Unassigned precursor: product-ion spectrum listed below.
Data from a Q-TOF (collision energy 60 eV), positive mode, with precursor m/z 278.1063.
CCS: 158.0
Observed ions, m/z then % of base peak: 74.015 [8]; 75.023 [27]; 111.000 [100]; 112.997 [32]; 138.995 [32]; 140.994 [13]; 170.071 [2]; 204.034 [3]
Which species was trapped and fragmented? [M+H]+. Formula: C14H16ClN3O. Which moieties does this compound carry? amide, benzene ring, imidazole, aryl chloride. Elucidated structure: CC(C)Cn1ccnc1NC(=O)c1ccccc1Cl.
